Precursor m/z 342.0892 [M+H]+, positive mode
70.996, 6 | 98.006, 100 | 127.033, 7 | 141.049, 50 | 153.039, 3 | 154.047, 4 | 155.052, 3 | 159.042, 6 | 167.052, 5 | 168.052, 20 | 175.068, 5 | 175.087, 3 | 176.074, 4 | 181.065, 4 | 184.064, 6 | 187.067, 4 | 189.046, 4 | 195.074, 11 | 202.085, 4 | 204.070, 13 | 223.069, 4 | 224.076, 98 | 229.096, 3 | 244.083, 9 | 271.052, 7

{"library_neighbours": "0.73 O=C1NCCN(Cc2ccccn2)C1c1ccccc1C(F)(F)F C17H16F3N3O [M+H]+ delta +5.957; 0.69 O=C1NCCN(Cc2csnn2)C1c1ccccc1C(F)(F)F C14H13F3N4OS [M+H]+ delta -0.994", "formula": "C15H14F3N3OS", "groups": "lactam, tertiary amine, benzene ring, piperazine, thiazole, trifluoromethyl", "smiles": "O=C1NCCN(Cc2cscn2)C1c1ccccc1C(F)(F)F", "name": "4-[(1,3-thiazol-4-yl)methyl]-3-[2-(trifluoromethyl)phenyl]piperazin-2-one", "instrument": "Bruker timsTOF Pro 2", "collision_energy": "40 eV", "ccs": "168.1"}
